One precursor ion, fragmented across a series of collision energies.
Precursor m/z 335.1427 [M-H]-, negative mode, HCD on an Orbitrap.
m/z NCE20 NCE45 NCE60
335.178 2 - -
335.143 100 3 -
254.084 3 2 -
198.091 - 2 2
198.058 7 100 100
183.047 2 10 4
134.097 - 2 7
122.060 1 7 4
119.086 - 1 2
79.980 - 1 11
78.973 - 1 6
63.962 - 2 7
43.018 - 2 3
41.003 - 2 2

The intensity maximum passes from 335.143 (C17H23N2O3S-) at low energy to 198.058 (C9H12NO2S-) at high energy.
1. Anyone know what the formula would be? C17H24N2O3S
2. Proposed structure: Cc1cc(C)c(S(=O)(=O)NCCC(O)c2cccn2C)cc1C
